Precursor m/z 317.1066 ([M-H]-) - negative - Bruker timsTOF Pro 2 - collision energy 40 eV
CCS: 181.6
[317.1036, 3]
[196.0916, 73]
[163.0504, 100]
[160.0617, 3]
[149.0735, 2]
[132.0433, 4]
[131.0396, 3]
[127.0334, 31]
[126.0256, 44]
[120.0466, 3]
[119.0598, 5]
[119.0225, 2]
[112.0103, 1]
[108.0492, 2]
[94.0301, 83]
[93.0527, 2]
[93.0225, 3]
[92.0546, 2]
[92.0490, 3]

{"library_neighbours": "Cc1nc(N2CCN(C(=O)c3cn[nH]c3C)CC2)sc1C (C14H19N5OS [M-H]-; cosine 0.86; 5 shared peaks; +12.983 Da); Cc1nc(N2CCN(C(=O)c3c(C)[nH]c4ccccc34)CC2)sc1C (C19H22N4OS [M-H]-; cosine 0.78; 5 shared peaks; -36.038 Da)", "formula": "C15H18N4O2S", "fragments": "196.0916 C9H14N3S-, 163.0504 C8H7N2O2-, 127.0334 C5H7N2S-, 126.0256 C5H6N2S-, 94.0301 C5H4NO-", "groups": "amide, pyridine, piperazine, thiazole", "smiles": "C1CN(c2nc(C)c(C)s2)CCN1C(=O)c1cccnc1O"}
